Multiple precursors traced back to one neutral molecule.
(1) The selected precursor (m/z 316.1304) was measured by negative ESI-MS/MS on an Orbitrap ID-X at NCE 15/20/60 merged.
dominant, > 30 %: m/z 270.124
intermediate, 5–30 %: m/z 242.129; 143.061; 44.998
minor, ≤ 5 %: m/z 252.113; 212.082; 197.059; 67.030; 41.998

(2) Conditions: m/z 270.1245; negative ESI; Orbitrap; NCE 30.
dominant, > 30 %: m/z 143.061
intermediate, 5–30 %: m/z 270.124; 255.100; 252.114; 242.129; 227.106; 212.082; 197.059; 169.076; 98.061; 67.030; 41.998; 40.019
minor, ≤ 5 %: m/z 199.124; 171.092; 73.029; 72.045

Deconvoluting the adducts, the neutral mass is 271.1322 from 316.1304 as [M+HCOO]-; 271.1318 from 270.1245 as [M-H]-.
Candidate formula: C15H17N3O2. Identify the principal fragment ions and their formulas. from the [M-H]- precursor, 242.129 C14H16N3O-; 212.082 C12H10N3O-; 197.059 C11H7N3O-; 143.061 C9H7N2-; 41.998 CNO-. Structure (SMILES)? CC(NC(=O)C1(O)CC1)c1ccc(-n2ccnc2)cc1.
